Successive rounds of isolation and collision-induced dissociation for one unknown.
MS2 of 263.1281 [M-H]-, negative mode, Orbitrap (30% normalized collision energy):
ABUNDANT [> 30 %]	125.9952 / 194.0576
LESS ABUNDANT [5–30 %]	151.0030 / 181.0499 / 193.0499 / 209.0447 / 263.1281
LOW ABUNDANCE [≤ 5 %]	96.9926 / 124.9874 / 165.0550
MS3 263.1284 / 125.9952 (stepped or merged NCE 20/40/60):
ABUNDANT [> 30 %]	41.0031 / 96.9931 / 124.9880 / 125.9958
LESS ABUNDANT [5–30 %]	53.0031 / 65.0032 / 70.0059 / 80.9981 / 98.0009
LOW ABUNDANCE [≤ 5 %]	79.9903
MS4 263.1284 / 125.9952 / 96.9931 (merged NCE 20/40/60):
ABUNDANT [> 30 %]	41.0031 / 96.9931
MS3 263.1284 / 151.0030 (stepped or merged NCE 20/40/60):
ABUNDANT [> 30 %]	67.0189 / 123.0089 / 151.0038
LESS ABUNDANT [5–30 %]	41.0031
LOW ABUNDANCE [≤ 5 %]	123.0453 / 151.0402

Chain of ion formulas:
C15H19O4-, minus C10H17 gives C5H2O4-, minus CHO gives C4HO3-
C15H19O4-, minus C8H16 gives C7H3O4-
Which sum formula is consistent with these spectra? C15H20O4
Report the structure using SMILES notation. CC(C)=CCC1(CC=C(C)C)C(=O)C(O)=C(O)C1=O
Compound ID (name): hulupinic acid
Commonly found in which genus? Humulus
